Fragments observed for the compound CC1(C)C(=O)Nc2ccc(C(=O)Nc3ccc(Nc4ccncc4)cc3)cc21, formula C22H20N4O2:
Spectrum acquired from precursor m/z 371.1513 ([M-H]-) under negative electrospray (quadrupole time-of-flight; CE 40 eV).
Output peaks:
210.0677: 100% C12H8N3O- / 371.1523: 84% C22H19N4O2- / 356.1285: 71% C21H16N4O2- / 160.0771: 53% C10H10NO- / 145.0534: 39% / 355.1210: 25% C21H15N4O2- / 184.0880: 10% C11H10N3- / 159.0696: 7% / 167.0615: 5% C11H7N2- / 313.1219: 4% / 328.1452: 3% C21H18N3O- / 327.1258: 3% C20H15N4O-
Collision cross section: 207.2
